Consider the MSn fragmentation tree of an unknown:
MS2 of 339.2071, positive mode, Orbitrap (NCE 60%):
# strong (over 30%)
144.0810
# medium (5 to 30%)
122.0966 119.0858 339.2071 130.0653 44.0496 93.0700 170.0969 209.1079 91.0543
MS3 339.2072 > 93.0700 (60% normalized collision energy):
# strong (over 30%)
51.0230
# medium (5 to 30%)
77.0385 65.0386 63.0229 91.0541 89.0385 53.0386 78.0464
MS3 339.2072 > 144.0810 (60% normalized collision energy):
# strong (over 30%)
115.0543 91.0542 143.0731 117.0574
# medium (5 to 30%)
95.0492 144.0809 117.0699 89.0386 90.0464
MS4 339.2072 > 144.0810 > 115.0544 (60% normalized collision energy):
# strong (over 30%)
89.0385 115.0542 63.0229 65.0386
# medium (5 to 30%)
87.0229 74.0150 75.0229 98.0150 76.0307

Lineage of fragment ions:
C21H27N2O2+ -(C14H18N2O2)-> C7H9+
C21H27N2O2+ -(C11H17NO2)-> C10H10N+ -(CH3N)-> C9H7+
{"adduct": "[M+H]+", "formula": "C21H26N2O2", "class": "Alkaloids and derivatives / Ibogan-type alkaloids", "np_class": "Alkaloids / Tryptophan alkaloids", "name": "Coronaridine", "smiles": "CCC1CC2CN3CCc4c([nH]c5ccccc45)C(C(=O)OC)(C2)C13"}
